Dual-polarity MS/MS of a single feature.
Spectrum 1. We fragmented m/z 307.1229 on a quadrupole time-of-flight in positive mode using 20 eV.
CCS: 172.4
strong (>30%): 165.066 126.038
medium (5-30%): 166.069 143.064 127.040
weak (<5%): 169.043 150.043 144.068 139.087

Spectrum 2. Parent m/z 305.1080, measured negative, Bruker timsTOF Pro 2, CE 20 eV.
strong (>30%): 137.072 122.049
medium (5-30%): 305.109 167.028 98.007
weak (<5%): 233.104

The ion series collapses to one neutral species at 306.1156 from 307.1229 as [M+H]+; 306.1153 from 305.1080 as [M-H]-.
Identify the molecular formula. C14H18N4O2S
What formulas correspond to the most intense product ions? from the [M+H]+ precursor, 169.043 C7H9N2OS+, 165.066 C8H9N2O2+, 143.064 C6H11N2S+, 139.087 C7H11N2O+, 126.038 C6H8NS+
Connectivity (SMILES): COc1ccc(NC(=O)NC(C)c2ncc(C)s2)c(C)n1
